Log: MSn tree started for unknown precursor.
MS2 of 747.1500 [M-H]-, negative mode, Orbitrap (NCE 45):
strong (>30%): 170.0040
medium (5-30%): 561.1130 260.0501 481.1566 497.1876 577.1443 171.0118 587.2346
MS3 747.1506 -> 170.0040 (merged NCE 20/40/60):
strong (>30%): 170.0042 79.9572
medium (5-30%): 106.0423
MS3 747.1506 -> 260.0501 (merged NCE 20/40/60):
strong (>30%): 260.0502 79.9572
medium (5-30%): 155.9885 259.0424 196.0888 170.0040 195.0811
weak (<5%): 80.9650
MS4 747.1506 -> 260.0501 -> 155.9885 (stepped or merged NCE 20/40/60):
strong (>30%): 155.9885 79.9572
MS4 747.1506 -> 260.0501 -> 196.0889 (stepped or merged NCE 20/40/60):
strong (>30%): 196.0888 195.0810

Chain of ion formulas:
C37H35N2O9S3- -(C30H29N2O6S2)-> C7H6O3S-
Which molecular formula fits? C37H36N2O9S3. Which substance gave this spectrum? Brillant blue. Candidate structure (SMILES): CCN(Cc1cccc(S(=O)(=O)[O-])c1)c1ccc(C(=C2C=CC(=[N+](CC)Cc3cccc(S(=O)(=O)O)c3)C=C2)c2ccccc2S(=O)(=O)O)cc1.
